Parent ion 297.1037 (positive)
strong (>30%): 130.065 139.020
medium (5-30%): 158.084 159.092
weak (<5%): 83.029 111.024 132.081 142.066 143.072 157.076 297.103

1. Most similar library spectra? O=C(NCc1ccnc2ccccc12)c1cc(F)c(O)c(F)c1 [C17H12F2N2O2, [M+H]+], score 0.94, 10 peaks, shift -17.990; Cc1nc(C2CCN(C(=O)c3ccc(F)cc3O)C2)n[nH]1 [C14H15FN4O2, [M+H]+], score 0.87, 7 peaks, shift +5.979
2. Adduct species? [M+H]+
3. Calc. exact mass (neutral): 296.0961
4. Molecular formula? C17H13FN2O2
5. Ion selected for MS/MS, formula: C17H14FN2O2+
6. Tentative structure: O=C(NCc1ccnc2ccccc12)c1ccc(O)cc1F
7. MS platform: Bruker timsTOF Pro 2
8. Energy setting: 40 eV
9. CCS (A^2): 170.1
